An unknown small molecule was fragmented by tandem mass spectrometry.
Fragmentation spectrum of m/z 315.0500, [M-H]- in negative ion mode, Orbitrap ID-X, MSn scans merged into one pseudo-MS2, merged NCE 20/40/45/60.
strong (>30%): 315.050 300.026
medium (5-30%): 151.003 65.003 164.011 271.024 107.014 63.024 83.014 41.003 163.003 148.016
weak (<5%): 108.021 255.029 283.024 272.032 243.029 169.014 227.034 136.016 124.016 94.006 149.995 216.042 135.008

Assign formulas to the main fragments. 300.026 C15H8O7-; 164.011 C8H4O4-; 151.003 C7H3O4-. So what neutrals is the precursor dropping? CH3 (a methyl radical) to 300.026. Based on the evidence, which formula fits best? C16H12O7. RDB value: 11. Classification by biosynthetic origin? Shikimates and Phenylpropanoids > Flavonoids. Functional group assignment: phenol, methoxy, benzene ring. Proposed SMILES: COc1cc(-c2oc3cc(O)cc(O)c3c(=O)c2O)ccc1O. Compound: Isorhamnetin. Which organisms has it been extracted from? Ginkgo biloba, Hippophae rhamnoides, Astragalus mongholicus, among others.
